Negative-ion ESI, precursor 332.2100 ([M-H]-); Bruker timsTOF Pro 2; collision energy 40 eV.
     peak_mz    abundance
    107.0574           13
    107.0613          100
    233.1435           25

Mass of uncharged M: 333.2165. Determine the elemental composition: C17H27N5O2. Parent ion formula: C17H26N5O2-. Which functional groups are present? amide, urea, piperidine, pyrimidine. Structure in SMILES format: CCc1ncncc1C(=O)NC1CCN(C(=O)NC(C)(C)C)CC1.
